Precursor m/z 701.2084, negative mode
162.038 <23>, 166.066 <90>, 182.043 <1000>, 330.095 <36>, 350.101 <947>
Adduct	[2M-H]-
Formula	C18H16F3NO3
Precursor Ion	C36H31F6N2O6-
Groups	carboxylic acid, amide, benzene ring, pyrrolidine, trifluoromethyl
Smiles	C(C(=O)N1CC(C(=O)O)C(C(F)(F)F)C1)c1cccc2ccccc12
Instrument	Bruker timsTOF Pro 2
Collision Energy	40 eV
Ccs	243.4
